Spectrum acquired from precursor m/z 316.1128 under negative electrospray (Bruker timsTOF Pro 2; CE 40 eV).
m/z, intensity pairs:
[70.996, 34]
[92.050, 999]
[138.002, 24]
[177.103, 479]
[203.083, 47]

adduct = [M-H]-
formula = C16H19N3O2S
smiles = CCCNC(=O)c1ccccc1NC(=O)Cc1csc(C)n1
